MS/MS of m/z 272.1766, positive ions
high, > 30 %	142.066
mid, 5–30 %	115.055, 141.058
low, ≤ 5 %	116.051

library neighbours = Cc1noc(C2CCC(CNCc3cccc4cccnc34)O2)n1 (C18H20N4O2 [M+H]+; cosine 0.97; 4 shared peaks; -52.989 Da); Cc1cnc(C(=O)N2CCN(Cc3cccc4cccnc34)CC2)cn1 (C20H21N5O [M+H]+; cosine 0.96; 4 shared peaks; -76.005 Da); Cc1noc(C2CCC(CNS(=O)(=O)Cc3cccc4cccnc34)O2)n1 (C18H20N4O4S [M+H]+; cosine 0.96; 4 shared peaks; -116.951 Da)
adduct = [M+H]+
candidate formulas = C13H22FN3O2 (-1.0 ppm), C16H21N3O (+3.2 ppm), C10H23F2N3O3 (-5.3 ppm), C13H25N3OS (-9.3 ppm); 9 CHNOPSFCl formulas within 10 ppm
formula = C16H21N3O
groups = amide; secondary amine; benzene ring; pyridine
smiles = c1cc(CNC(C)(C(N)=O)C(C)C)cc2cccnc12
instrument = Bruker timsTOF Pro 2
collision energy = 40 eV
ccs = 169.2
